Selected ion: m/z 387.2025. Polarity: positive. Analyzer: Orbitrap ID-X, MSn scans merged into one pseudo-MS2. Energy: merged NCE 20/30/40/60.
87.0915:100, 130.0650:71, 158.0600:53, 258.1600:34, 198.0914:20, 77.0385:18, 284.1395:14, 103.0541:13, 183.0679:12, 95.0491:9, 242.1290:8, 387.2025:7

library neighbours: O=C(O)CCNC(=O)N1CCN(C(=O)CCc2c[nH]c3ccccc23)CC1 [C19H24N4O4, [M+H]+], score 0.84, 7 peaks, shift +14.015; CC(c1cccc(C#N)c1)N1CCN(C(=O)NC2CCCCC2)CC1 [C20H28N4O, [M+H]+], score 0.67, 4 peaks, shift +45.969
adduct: [M+H]+
candidate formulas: C20H26N4O4 (-0.5 ppm), C17H30ClF3N2O2 (+1.1 ppm), C21H27FN4S (+3.0 ppm), C19H29F2N2O2P (+4.5 ppm); 39 CHNOPSFCl formulas within 5 ppm
formula: C20H26N4O4
fragments: 258.1600 C15H20N3O+, 130.0650 C9H8N+, 87.0915 C4H11N2+
rdbe: 10
smiles: C(C)(NC(=O)N1CCN(C(=O)CCc2c[nH]c3ccccc23)CC1)C(=O)OC
